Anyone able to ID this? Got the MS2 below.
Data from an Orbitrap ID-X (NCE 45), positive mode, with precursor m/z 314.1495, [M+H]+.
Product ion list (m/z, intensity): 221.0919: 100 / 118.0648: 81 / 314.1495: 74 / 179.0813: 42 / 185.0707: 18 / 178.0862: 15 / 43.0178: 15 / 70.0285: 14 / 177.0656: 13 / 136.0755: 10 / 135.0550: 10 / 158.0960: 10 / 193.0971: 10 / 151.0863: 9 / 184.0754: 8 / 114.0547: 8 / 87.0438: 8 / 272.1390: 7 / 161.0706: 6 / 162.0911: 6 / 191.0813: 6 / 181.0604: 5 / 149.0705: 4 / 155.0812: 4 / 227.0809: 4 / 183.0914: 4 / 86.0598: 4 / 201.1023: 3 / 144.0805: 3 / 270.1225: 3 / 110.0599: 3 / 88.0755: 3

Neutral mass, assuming [M+H]+: 314.1495 - 1.0073 = 313.1422 Da.
18 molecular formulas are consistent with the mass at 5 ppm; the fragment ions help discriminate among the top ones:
C17H19N3O3 -1.3 ppm, 100%
C8H21FN7O3P -1.7 ppm, 72%
C11H20N7O2P +2.0 ppm, 72%
C10H16FN9O2 +3.6 ppm, 76%
C14H20FN3O4 -5.0 ppm, 89%
Checked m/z 270.1225 again - fits C15H16N3O2+ under C17H19N3O3, nothing fits under C14H20FN3O4.
Given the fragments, C17H19N3O3 is the most plausible formula (-1.3 ppm; RDBE 10).
Top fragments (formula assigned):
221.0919 C11H13N2O3+, loss of C6H7N
185.0707 C11H9N2O+, loss of C6H11NO2
179.0813 C9H11N2O2+, loss of C8H9NO
177.0656 C9H9N2O2+, loss of C8H11NO
135.0550 C7H7N2O+, loss of C10H13NO2
70.0285 C3H4NO+, loss of C14H16N2O2
43.0178 C2H3O+, loss of C15H17N3O2
Putative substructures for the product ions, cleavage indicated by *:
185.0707 *c1nc(=O)n(-c2ccccc2)c(C)c1*
Identified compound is 5-acetyl-6-methyl-4-(4-morpholinyl)-1-phenyl-2(1H)-pyrimidinone; C17H19N3O3; CC(=O)c1c(N2CCOCC2)nc(=O)n(-c2ccccc2)c1C
